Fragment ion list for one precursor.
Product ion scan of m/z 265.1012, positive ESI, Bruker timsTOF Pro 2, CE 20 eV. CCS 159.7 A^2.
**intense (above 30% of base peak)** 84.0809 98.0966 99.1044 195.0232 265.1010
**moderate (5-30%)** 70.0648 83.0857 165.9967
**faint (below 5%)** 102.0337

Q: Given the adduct [M+H]+, what is the neutral mass? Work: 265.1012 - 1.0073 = 264.0939 Da.
Only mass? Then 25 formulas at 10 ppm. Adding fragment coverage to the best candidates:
C13H16N2O2S +2.6 ppm, 100%
C10H15ClF2N4 -5.3 ppm, 99%
C9H16N2O7 -6.9 ppm, 99%
Taking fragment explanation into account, C13H16N2O2S ranks highest (+2.6 ppm; RDBE 7).
What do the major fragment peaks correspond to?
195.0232 C8H7N2O2S+, loss of C5H10
165.9967 C7H4NO2S+, loss of C6H13N
99.1044 C6H13N+, loss of C7H4NO2S
98.0966 C6H12N+, loss of C7H5NO2S
84.0809 C5H10N+, loss of C8H7NO2S; tetrahydropyridinium (piperidine type)
83.0857 C6H11+, loss of C7H6N2O2S
70.0648 C4H8N+, loss of C9H9NO2S
Cleavage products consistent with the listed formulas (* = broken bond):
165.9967 *S(=O)(=O)c1cccc(C#N)c1
99.1044 *N1CCCC(C)C1
98.0966 *N1CCCC(C)C1
84.0809 *C1CCCN(*)C1
Pretty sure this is CC1CCCN(S(=O)(=O)c2cccc(C#N)c2)C1 - formula checks out as C13H16N2O2S.
